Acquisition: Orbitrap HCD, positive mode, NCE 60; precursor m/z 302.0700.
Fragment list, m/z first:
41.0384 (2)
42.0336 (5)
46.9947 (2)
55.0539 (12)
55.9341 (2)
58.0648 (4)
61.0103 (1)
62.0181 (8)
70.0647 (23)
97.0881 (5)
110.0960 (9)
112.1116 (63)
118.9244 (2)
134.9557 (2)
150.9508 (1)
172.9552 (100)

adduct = [M+H]+
formula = C14H17Cl2NO2
smiles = c1cc(C(=O)OC(C)CN2CCCC2)c(Cl)cc1Cl
name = 1-(pyrrolidin-1-yl)propan-2-yl 2,4-dichlorobenzoate
